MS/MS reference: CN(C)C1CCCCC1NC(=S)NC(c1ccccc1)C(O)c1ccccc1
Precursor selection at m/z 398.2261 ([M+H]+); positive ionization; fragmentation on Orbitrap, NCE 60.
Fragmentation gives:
++ 5-30%: 150.0371, 179.0853, 185.1106 | +++ >30%: 81.0694, 91.0538, 98.0960, 105.0331, 126.1273, 157.0790
